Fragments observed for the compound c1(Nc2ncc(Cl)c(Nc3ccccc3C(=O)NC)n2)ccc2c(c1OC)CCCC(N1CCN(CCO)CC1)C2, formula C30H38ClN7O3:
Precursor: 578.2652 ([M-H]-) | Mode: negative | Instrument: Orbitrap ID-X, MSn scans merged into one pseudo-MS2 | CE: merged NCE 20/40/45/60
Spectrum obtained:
578.2633 (1.00) = C30H37ClN7O3-, 563.2398 (0.39) = C29H34ClN7O3-, 562.2322 (0.29) = C29H33ClN7O3-, 259.0382 (0.26), 223.0619 (0.12) = C12H7N4O-, 526.2555 (0.12) = C29H32N7O3-, 398.1604 (0.11) = C23H20N5O2-, 199.0869 (0.11), 434.1368 (0.11), 328.1889 (0.10), 240.1136 (0.10) = C14H14N3O-, 475.1636 (0.10) = C25H24ClN6O2-, 198.0665 (0.09) = C11H8N3O-, 370.1292 (0.07) = C21H16N5O2-, 395.1139 (0.06), 234.0429 (0.06), 343.2121 (0.06), 462.1569 (0.06), 435.1446 (0.05), 145.0403 (0.04)
